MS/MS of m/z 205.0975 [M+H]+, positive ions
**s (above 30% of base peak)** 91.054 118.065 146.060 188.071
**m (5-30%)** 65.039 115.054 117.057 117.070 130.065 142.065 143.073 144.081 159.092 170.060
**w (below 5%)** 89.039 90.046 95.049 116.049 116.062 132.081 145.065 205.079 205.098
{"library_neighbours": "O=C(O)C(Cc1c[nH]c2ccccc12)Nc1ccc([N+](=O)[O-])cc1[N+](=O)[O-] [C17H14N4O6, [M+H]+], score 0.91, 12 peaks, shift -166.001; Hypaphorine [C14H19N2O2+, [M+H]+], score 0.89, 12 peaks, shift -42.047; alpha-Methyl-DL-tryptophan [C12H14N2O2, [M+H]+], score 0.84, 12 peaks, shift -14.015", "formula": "C11H12N2O2", "smiles": "NC(Cc1c[nH]c2ccccc12)C(=O)O", "name": "L-tryptophan", "reported_from": "Atractylodes lancea, Solanum lycopersicum and others", "instrument": "Orbitrap ID-X, MSn scans merged into one pseudo-MS2", "collision_energy": "stepped or merged NCE 15/20/40/60"}
